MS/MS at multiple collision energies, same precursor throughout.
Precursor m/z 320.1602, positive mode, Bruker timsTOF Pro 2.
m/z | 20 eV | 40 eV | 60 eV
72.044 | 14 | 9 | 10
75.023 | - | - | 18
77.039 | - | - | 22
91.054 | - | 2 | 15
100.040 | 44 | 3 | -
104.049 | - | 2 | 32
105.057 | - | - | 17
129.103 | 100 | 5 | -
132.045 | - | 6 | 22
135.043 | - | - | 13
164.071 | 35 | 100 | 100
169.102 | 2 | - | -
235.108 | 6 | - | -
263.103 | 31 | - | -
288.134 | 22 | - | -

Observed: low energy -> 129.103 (C6H13N2O+) base peak; high energy -> 164.071 (C9H10NO2+) base peak.
Adduct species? [M+H]+
Top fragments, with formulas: 288.134 C15H18N3O3+, 263.103 C13H15N2O4+, 164.071 C9H10NO2+, 135.043 C8H7O2+, 132.045 C8H6NO+, 129.103 C6H13N2O+, 105.057 C7H7N+, 104.049 C7H6N+
Formula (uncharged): C16H21N3O4
Best-matching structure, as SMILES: COC(=O)c1ccc(NCC(=O)N(C)CC(=O)NC2CC2)cc1
